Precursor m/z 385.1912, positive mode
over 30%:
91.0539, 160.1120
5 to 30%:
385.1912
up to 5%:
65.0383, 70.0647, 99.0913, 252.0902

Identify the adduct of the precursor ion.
[M+H]+
What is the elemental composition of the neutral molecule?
C25H24N2O2
Which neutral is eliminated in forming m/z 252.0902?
C10H13
Key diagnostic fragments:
91.0539 = benzyl/tropylium
Best-matching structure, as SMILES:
O=C(c1ccccc1)c1ccccc1NC(=O)C1CCCN1Cc1ccccc1
Instrument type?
Orbitrap ID-X
Collision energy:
stepped or merged NCE 20/30/60
